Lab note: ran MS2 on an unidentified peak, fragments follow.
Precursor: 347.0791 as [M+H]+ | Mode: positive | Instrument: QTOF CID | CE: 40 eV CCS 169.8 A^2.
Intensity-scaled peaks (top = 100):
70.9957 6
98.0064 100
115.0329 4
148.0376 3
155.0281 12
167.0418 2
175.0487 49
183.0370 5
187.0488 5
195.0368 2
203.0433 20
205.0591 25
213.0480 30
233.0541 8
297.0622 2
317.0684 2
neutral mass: 346.0711
precursor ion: C13H14F3N4O2S+
fragments: 205.0591 C8H8F3N2O+; 203.0433 C8H6F3N2O+; 187.0488 C8H6F3N2+; 175.0487 C7H6F3N2+; 98.0064 C4H4NS+
formula: C13H13F3N4O2S
rdbe: 8
groups: amide; pyrazole; thiazole; trifluoromethyl
smiles: O=C(Cn1nc(C(F)(F)F)c2c1CCOC2)NCc1cscn1
